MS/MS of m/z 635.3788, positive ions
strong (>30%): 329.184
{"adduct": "[2M+Na]+", "formula": "C17H26N2O3", "precursor_ion": "C34H52N4NaO6+", "instrument": "Bruker timsTOF Pro 2", "collision_energy": "stepped 20/40/60 eV", "ccs": "254.0"}
